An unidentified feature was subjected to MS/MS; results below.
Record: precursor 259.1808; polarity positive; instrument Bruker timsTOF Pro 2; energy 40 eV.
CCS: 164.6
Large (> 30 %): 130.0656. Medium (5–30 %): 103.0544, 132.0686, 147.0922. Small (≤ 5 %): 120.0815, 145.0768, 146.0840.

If [M+H]+ is correct, the neutral compound is 259.1808 - 1.0073 = 258.1735 Da.
Q: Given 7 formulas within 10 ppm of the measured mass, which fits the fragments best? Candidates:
C16H22N2O +1.2 ppm, 100%
C6H20F2N8O +2.7 ppm, 2%
C14H27O2P -5.2 ppm, 0%
C15H27ClO -5.9 ppm, 0%
C9H19FN8 +7.2 ppm, 17%
best_formula=C16H22N2O ppm_error=+1.2 rdbe=7
Explaining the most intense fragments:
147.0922 C9H11N2+, loss of C7H12O
132.0686 C8H8N2+, loss of C8H15O
130.0656 C9H8N+, loss of C7H15NO
Bond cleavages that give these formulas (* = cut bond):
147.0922 *Nc1c(C)[nH]c2ccccc12
132.0686 *Nc1c(*)[nH]c2ccccc12
130.0656 *c1c(C)[nH]c2ccccc12
Verdict: CCC(CC)CC(=O)Nc1c(C)[nH]c2ccccc12 (formula C16H22N2O).
